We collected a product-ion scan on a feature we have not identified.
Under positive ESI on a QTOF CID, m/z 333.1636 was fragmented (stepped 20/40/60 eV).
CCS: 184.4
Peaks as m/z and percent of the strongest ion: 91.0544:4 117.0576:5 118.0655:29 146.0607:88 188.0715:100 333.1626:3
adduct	[M+H]+
neutral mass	332.1558
precursor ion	C18H25N2O2S+
fragments	188.0715 C11H10NO2+; 146.0607 C9H8NO+; 118.0655 C8H8N+
diagnostic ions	91.0544 = benzyl/tropylium
formula	C18H24N2O2S
rdbe	8
groups	amide, thioether, benzene ring
smiles	CCSC1CCCC1NC(=O)c1ccc2c(c1)CCN2C(C)=O
name	1-acetyl-N-[2-(ethylsulfanyl)cyclopentyl]-2,3-dihydro-1H-indole-5-carboxamide
